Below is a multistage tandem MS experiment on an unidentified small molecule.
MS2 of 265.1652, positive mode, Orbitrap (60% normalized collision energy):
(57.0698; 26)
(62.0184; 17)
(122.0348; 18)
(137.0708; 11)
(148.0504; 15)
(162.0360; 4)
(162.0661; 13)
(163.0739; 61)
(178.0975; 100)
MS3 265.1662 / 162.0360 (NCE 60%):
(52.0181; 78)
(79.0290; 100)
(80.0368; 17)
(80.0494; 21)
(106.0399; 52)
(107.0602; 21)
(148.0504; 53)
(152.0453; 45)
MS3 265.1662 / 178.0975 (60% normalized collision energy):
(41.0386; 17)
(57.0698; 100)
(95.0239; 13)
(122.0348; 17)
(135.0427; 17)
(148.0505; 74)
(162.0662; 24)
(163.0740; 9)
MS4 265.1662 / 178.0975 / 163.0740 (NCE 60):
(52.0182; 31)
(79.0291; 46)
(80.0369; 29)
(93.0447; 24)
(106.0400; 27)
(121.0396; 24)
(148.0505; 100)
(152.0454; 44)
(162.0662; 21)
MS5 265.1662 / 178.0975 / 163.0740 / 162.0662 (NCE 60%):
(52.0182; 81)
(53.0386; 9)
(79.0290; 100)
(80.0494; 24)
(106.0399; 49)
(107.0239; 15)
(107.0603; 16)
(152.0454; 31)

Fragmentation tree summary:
C13H21N4O2+, minus C4H9NO gives C9H12N3O+, minus CH3 gives C8H9N3O+, minus H gives C8H8N3O+
adduct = [M+H]+
formula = C13H20N4O2
smiles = CC(C)(C)c1ncc(NC(=O)N2CCOCC2)cn1
